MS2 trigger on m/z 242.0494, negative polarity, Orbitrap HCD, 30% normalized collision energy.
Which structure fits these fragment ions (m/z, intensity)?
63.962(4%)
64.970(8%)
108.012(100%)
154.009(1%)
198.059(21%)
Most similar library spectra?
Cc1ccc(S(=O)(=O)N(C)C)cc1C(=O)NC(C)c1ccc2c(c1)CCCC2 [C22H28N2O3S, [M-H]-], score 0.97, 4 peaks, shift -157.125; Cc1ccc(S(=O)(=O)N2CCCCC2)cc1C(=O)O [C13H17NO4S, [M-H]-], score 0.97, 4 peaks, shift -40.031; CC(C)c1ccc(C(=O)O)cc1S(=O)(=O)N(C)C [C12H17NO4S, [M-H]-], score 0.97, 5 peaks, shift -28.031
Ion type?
[M-H]-
Which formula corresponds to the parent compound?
C10H13NO4S
Q: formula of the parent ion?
C10H12NO4S-
Which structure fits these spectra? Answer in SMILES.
Cc1ccc(S(=O)(=O)N(C)C)cc1C(=O)O
